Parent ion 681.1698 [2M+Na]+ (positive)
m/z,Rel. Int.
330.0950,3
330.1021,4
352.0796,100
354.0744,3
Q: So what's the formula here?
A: C15H17F2NO3S
Q: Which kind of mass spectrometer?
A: Bruker timsTOF Pro 2
Q: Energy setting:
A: 20 eV
Q: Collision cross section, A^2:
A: 228.0
